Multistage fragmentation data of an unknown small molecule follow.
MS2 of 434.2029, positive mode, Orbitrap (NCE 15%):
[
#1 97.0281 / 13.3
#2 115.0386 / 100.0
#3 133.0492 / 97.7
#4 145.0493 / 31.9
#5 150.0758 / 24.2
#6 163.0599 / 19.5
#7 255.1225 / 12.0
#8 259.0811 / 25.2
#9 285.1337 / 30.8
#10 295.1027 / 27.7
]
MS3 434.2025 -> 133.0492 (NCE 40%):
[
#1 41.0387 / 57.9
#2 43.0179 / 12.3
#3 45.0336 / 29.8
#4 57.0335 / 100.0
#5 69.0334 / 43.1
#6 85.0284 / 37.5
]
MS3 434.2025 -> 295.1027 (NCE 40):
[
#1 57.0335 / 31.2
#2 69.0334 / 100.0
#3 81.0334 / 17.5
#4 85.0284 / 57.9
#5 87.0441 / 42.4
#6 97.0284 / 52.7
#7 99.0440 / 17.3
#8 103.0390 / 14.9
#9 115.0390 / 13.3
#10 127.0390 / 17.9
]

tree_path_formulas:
C19H32NO10+ -(C14H23NO6)-> C5H9O4+
C19H32NO10+ -(C8H13NO)-> C11H19O9+
{"adduct": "[M+NH4]+", "formula": "C19H28O10", "np_class": "Shikimates and Phenylpropanoids / Phenylethanoids (C6-C2) / Phenylethanoids", "smiles": "OCC1(O)COC(OCC2OC(OCCc3ccccc3)C(O)C(O)C2O)C1O", "name": "Icariside D1"}
